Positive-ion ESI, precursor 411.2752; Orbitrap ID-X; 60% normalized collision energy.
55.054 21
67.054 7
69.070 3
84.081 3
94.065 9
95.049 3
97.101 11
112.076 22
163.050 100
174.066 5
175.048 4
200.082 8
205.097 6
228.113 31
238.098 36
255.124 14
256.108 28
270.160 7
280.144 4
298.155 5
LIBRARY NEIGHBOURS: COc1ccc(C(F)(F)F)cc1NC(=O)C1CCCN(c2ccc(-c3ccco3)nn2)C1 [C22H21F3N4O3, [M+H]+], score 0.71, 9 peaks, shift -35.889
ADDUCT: [M+H]+
FORMULA: C24H34N4O2
GROUPS: amide, benzene ring, piperidine
SMILES: CCCOc1nc2ccccc2nc1N1CCCC(C(=O)NC2CCCCC2C)C1
